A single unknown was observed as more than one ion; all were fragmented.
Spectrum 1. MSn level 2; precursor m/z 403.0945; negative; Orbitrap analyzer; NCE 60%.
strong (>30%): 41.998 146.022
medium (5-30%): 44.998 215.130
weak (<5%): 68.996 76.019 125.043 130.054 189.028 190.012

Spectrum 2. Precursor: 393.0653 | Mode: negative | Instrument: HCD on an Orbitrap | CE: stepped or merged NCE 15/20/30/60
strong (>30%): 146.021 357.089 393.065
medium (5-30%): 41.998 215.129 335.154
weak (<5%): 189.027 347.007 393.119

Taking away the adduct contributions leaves 358.0963 from 403.0945 as [M+HCOO]-; 358.0959 from 393.0653 as [M+Cl]-.
Chemical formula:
C16H17F3N2O2S
Major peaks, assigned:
from the [M+HCOO]- precursor, 146.022 C6H3F3N-; 68.996 CF3-; 41.998 CNO-
Report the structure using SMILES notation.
O=C(NCCC(CCO)c1cccs1)c1ccc(C(F)(F)F)nc1
